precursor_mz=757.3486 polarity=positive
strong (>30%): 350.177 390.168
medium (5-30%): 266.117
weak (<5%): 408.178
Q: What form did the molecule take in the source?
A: [2M+Na]+
Q: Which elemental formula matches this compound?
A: C22H25NO4
Q: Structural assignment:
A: CC1CCN(C(=O)c2ccc(OC3CCOCC3)cc2)c2c(O)cccc21
Q: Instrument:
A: Bruker timsTOF Pro 2
Q: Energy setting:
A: 60 eV
Q: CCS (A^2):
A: 287.1
